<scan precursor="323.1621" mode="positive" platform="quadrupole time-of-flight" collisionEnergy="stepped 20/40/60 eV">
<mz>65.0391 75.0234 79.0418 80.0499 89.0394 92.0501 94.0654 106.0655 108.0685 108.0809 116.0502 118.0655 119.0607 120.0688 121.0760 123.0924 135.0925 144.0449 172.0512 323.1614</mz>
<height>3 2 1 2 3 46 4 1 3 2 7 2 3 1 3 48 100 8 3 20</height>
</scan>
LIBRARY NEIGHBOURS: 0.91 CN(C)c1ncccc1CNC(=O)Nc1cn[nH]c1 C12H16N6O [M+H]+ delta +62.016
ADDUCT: [M+H]+
FORMULA: C17H18N6O
FRAGMENTS: 135.0925 C8H11N2+; 123.0924 C7H11N2+; 116.0502 C8H6N+; 94.0654 C6H8N+; 92.0501 C6H6N+
SMILES: CN(C)c1ncccc1CNC(=O)c1cccc(-n2ccnn2)c1
